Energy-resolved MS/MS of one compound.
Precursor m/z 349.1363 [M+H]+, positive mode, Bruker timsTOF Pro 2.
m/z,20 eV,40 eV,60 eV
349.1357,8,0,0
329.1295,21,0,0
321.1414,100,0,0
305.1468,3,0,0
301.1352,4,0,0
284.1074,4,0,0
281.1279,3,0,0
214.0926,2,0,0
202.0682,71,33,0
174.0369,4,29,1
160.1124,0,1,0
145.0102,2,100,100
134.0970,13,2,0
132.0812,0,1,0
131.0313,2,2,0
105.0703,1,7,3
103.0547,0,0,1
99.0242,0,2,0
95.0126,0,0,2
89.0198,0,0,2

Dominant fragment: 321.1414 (C17H19F2N2O2+) at low energy, 145.0102 (C6H3F2O2+) at high energy.
FRAGMENTS	329.1295 C18H18FN2O3+, 321.1414 C17H19F2N2O2+, 202.0682 C9H10F2NO2+, 174.0369 C7H6F2NO2+, 145.0102 C6H3F2O2+
FORMULA	C18H18F2N2O3
SMILES	C(=O)(c1ccc(C(F)F)o1)N1CCCNC(=O)C1Cc1ccccc1
